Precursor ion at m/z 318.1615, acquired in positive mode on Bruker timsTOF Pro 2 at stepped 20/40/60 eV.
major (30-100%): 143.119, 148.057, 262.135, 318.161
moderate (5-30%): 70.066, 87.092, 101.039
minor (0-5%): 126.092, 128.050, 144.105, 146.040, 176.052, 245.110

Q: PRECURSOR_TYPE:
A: [M+H]+
Q: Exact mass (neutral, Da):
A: 317.1540
Q: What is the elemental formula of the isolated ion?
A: C17H21FN3O2+
Q: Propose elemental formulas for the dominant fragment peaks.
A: 262.135 C14H17FN3O+, 148.057 C9H7FN+, 143.119 C7H15N2O+
Q: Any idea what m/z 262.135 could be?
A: C14H17FN3O+
Q: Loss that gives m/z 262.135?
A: C3H4O
Q: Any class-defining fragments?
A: 70.066 = pyrrolinium (proline/pyrrolidine immonium)
Q: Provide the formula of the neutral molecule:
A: C17H20FN3O2
Q: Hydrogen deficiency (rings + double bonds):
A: 9
Q: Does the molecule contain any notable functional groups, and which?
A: amide, benzene ring, indole, pyrrolidine, aryl fluoride
Q: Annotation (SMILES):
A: CCC(=O)N1CCC(NC(=O)Cc2c[nH]c3ccc(F)cc23)C1
Q: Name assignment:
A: 2-(5-fluoro-1H-indol-3-yl)-N-(1-propanoylpyrrolidin-3-yl)acetamide
